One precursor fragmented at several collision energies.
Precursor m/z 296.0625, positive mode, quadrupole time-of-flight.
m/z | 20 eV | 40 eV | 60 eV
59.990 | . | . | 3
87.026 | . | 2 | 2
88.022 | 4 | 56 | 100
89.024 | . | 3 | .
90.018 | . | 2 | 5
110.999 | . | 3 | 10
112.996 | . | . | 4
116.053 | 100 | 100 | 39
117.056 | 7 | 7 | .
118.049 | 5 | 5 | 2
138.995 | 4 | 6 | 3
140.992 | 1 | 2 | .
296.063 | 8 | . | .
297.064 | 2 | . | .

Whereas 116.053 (C5H10NS+) is the most intense fragment under gentle conditions, 88.022 (C3H6NS+) prevails under harsh ones.
Which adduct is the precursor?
[M+H]+
Peak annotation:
116.053 C5H10NS+; 88.022 C3H6NS+
Which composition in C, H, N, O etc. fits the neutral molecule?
C13H14ClN3OS
Structure, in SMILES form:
Clc1ccc(-c2nc(CN3CCSCC3)no2)cc1
